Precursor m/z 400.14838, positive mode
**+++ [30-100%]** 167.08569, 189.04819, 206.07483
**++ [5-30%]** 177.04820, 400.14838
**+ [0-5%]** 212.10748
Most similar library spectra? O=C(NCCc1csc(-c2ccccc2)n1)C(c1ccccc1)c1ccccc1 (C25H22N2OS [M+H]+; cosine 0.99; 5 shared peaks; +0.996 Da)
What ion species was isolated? [M+H]+
So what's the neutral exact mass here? 399.1405
Possible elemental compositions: C13H18FN9O5 (-1.0 ppm), C24H21N3OS (+1.4 ppm), C17H31Cl2NO3S (+2.3 ppm); 63 CHNOPSFCl formulas within 5 ppm
State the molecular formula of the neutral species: C24H21N3OS
Elemental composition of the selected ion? C24H22N3OS+
How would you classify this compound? Benzenoids > Benzene and substituted derivatives > Diphenylmethanes
Substructures: amide, benzene ring, pyridine, thiazole
Predicted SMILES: O=C(NCCc1csc(-c2ccccn2)n1)C(c1ccccc1)c1ccccc1
Instrument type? Orbitrap ID-X
Collision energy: 30% (normalized)
